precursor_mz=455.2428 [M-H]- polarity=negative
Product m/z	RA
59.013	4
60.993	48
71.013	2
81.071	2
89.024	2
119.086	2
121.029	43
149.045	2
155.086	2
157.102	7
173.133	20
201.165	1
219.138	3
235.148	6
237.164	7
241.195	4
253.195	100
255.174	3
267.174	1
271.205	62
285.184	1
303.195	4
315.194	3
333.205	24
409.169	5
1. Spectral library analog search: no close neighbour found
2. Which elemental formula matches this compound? C27H36O6
3. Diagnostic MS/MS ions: 59.013 = acetate or sugar cross-ring ion
4. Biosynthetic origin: Terpenoids / Diterpenoids / Labdane diterpenoids
5. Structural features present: carboxylic acid; ester; alcohol; benzene ring
6. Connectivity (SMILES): C=C1C(O)C(OC(=O)c2ccccc2)C2C(C)(C(=O)O)CCCC2(C)C1CCC(C)=CCO
7. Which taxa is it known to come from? Scoparia dulcis
8. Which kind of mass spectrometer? Orbitrap ID-X
9. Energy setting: stepped or merged NCE 15/20/60
